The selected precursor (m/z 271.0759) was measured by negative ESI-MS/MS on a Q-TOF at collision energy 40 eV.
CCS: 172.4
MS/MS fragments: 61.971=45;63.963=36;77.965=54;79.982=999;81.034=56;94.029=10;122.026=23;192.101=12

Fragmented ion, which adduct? [M-H]-
Suggest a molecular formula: C11H16N2O4S
Deduced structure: c1(S(N)(=O)=O)cc(C(=O)NC2CCCC2)oc1C
